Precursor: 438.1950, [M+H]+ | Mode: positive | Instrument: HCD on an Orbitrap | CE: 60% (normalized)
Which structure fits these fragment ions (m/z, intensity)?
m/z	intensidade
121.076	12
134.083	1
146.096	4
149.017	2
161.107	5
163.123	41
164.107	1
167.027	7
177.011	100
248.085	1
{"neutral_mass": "437.1885", "candidate_formulas": "C23H27N5O2S (-1.9 ppm), C24H28N3O3P (+2.0 ppm), C16H29F5N3O3P (+2.4 ppm), C20H34ClFNO4P (-4.8 ppm); 74 CHNOPSFCl formulas within 5 ppm", "formula": "C23H27N5O2S", "precursor_ion": "C23H28N5O2S+", "groups": "amide, aniline nitrogen, benzene ring, pyridine, pyrrolidine", "smiles": "c1ccc(N2CCCC2)cc1NC(=O)C(CCC)NC(=O)c1cnc2snc(C)c2c1", "name": "2-({3-methyl-[1,2]thiazolo[5,4-b]pyridin-5-yl}formamido)-N-[3-(pyrrolidin-1-yl)phenyl]pentanamide"}
